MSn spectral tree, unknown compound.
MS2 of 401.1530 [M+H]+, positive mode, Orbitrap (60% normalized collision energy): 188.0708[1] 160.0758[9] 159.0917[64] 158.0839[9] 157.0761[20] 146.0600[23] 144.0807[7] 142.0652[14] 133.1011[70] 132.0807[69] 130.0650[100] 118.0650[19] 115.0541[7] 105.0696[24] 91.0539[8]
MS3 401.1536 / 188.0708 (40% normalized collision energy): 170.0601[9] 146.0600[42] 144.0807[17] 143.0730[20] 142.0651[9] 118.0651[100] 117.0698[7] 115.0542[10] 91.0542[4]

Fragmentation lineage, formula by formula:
C21H25N2O4S+, minus C10H15NO2S gives C11H10NO2+
1. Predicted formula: C21H24N2O4S
2. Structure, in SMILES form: Cc1cc(C)c(C)c(S(=O)(=O)NC(Cc2c[nH]c3ccccc23)C(=O)O)c1C
